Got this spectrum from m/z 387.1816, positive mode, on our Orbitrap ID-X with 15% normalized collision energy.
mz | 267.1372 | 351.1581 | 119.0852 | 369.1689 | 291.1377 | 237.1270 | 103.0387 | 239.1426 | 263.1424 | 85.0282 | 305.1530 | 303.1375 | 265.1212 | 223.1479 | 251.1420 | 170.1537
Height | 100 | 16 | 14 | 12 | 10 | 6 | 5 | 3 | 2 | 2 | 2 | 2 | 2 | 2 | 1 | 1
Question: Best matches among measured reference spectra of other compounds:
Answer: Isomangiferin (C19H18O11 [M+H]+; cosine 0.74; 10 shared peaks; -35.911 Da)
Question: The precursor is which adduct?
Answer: [M+H]+
Question: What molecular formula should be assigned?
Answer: C22H26O6
Question: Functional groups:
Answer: alcohol, benzene ring
Question: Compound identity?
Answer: Tofogliflozin
Question: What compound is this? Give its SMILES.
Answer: CCc1ccc(Cc2ccc3c(c2)C2(OC3)OC(CO)C(O)C(O)C2O)cc1
